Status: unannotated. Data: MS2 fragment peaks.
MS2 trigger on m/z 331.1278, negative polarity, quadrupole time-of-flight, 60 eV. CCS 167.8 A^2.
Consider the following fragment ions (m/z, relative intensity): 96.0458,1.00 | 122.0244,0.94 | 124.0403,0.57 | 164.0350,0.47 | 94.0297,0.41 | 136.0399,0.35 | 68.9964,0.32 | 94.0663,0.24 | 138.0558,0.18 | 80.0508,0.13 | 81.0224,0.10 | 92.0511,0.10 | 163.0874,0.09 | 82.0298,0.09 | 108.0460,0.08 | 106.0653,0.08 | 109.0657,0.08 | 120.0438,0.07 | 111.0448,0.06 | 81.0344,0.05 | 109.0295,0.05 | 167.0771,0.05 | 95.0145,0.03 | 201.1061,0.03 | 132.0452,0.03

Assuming [M-H]-, what neutral mass results? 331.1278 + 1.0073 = 332.1351 Da.
Taking C15H19F3N2O3 from the 61 candidates at 10 ppm (+0.9 ppm error, RDBE 6).
Can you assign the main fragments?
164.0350 C8H6NO3-, loss of C7H12F3N
138.0558 C7H8NO2-, loss of C8H10F3NO
136.0399 C7H6NO2-, loss of C8H12F3NO
124.0403 C6H6NO2-, loss of C9H12F3NO
122.0244 C6H4NO2-, loss of C9H14F3NO
96.0458 C5H6NO-, loss of C10H12F3NO2
94.0663 C6H8N-, loss of C9H10F3NO3
94.0297 C5H4NO-, loss of C10H14F3NO2
68.9964 CF3-, loss of C14H18N2O3
Observed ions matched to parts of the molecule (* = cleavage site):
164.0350 *C(=O)Cn1c(C)cc(O)cc1=O
138.0558 *Cn1c(C)cc(O)cc1=O
136.0399 *Cn1c(C)cc(O)cc1=O
124.0403 *n1c(C)cc(O)cc1=O
Identified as Cc1cc(O)cc(=O)n1CC(=O)NC(C1CCCC1)C(F)(F)F (molecular formula C15H19F3N2O3).
